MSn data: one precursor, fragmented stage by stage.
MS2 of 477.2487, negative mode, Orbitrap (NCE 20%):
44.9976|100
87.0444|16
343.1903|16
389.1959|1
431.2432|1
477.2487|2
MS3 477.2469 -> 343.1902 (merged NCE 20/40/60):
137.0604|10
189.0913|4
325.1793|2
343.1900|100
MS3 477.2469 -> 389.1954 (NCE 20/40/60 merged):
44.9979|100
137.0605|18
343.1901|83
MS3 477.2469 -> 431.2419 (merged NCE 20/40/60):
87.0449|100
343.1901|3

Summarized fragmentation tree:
C26H37O8- -(C5H10O4)-> C21H27O4-
C26H37O8- -(C4H8O2)-> C22H29O6-
C26H37O8- -(CH2O2)-> C25H35O6-
adduct: [M+HCOO]-
formula: C25H36O6
name: hydrocortisone butyrate
smiles: CCCC(=O)OC1(C(=O)CO)CCC2C3CCC4=CC(=O)CCC4(C)C3C(O)CC21C
